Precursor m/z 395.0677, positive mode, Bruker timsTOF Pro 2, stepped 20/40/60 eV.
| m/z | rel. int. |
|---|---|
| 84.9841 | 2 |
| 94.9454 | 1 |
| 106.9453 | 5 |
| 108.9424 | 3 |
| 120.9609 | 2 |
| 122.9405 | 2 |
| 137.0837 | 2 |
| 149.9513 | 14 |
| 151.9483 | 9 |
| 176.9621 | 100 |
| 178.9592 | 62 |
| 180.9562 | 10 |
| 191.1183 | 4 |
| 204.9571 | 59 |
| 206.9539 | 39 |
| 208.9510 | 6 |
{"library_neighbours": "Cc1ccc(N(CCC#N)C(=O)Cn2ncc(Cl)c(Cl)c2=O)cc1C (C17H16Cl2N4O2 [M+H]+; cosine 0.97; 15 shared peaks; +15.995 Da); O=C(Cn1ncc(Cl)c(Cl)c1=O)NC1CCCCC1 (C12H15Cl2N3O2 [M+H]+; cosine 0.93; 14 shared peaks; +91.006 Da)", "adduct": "[M+H]+", "formula": "C17H16Cl2N4O3", "fragments": "204.9571 C6H3Cl2N2O2+; 191.1183 C11H15N2O+; 176.9621 C5H3Cl2N2O+", "groups": "amide, nitrile, benzene ring, aryl chloride", "smiles": "Clc1c(Cl)cnn(CC(=O)N(CCC#N)c2ccc(OCC)cc2)c1=O"}
